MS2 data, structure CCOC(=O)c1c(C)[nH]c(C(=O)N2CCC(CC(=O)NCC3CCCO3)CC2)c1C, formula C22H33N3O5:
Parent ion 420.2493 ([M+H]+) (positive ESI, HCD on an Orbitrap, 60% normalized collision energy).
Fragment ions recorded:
82.065 32 (C5H8N+); 83.049 5 (C5H7O+); 85.064 3 (C5H9O+); 102.091 9 (C5H12NO+); 126.091 100 (C7H12NO+); 166.050 4 (C8H8NO3+); 194.081 2 (C10H12NO3+); 210.149 3 (C12H20NO2+); 227.175 4 (C12H23N2O2+)
